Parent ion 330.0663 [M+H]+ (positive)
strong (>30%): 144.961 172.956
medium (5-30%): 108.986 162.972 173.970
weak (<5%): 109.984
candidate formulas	C15H17Cl2NO3 (+1.4 ppm), C6H15F4N5O2S2 (-4.0 ppm), C11H15ClF3N3OS (+4.2 ppm), C10H17ClFN3O4S (-6.7 ppm); 84 CHNOPSFCl formulas within 10 ppm
formula	C15H17Cl2NO3
smiles	Clc1cc(Cl)ccc1C(=O)N1CCCC(CCC(=O)O)C1
name	3-[1-(2,4-dichlorobenzoyl)piperidin-3-yl]propanoic acid
instrument	Bruker timsTOF Pro 2
collision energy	60 eV
ccs	168.2
